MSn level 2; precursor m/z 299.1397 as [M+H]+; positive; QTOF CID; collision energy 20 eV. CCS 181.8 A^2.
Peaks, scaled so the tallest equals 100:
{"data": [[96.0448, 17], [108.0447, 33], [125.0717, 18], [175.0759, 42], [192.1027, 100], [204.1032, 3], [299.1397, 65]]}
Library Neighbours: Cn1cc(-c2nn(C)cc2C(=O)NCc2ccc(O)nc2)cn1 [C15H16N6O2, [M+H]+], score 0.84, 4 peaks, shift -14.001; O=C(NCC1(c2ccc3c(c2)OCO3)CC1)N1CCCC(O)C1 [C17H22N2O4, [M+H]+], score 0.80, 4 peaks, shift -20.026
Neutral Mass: 298.1317
Formula: C17H18N2O3
Fragments: 192.1027 C11H14NO2+; 175.0759 C11H11O2+; 125.0717 C6H9N2O+; 108.0447 C6H6NO+; 96.0448 C5H6NO+
Groups: amide, phenol, benzene ring, pyridine
Smiles: O=C(NCc1ccc(O)nc1)c1ccc2c(c1O)CCCC2
